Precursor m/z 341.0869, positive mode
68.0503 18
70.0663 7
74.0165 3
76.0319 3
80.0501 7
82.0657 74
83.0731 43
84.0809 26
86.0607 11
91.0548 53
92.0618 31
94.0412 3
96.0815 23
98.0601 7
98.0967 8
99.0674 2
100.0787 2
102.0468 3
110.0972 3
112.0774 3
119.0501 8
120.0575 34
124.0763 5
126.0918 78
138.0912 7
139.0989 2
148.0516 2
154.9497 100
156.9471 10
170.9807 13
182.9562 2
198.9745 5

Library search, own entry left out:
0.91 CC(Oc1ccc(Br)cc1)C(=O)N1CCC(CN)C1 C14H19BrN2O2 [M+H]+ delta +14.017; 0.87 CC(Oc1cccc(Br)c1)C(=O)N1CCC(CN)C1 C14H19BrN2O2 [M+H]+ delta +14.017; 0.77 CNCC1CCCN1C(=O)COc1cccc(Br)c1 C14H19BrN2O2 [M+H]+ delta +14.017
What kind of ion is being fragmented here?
[M+H]+
Molecular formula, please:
C15H21BrN2O2
Key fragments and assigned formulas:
154.9497 C6H4Br+, 126.0918 C7H12NO+, 82.0657 C5H8N+
Product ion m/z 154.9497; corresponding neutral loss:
C9H18N2O2
Annotation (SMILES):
C1(CNC)CCN(C(=O)C(C)Oc2ccc(Br)cc2)C1
Instrument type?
Bruker timsTOF Pro 2
Collision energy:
60 eV
Collision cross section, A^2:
164.6
